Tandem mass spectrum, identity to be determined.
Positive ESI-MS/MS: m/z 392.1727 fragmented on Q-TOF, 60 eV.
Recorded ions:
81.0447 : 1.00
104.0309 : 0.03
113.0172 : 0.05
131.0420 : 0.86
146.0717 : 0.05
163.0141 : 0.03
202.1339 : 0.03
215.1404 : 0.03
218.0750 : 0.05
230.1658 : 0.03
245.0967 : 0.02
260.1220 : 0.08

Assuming [M+H]+, subtracting the adduct gives 392.1727 - 1.0073 = 391.1654 Da for the neutral.
Only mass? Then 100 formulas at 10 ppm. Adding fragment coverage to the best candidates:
C16H24F3N5OS +0.1 ppm, 99%
C19H23F2N5S +3.1 ppm, 100%
C12H26N9O2PS -3.5 ppm, 100%
Tied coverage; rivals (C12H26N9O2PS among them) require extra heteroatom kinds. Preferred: C19H23F2N5S, +3.1 ppm, RDBE 10.
Sub-formulas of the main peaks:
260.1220 C14H18N3S+, loss of C5H6F2N2
218.0750 C11H12N3S+, loss of C8H12F2N2
131.0420 C5H5F2N2+, loss of C14H19N3S
113.0172 C4H5N2S+, loss of C15H19F2N3
81.0447 C4H5N2+, loss of C15H19F2N3S
Substructure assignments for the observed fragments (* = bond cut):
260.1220 *Sc1nnc(-c2ccc(C(C)(C)C)cc2)n1CC
218.0750 *CSc1nnc(-c2ccc(*)cc2)n1CC
131.0420 *Cc1nccn1C(F)F
113.0172 *SCc1nccn1*
Conclusion: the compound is c1(-c2ccc(C(C)(C)C)cc2)nnc(SCc2nccn2C(F)F)n1CC, formula C19H23F2N5S.
